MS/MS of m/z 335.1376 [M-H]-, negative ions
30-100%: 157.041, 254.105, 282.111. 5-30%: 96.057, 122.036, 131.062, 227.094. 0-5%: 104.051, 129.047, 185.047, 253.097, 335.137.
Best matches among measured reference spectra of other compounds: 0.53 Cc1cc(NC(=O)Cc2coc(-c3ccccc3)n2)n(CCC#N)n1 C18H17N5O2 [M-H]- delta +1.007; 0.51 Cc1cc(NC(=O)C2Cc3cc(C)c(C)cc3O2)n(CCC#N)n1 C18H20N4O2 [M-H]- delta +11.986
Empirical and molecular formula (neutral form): C16H16N8O
MS2 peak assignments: 282.111 C13H12N7O-; 122.036 C5H4N3O-; 96.057 C4H6N3-
Propose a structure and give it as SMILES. Cc1cc(NC(=O)Cc2ccc(-n3cnnn3)cc2)n(CCC#N)n1
Instrument: Bruker timsTOF Pro 2
Energy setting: 20 eV
Collision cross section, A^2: 180.8
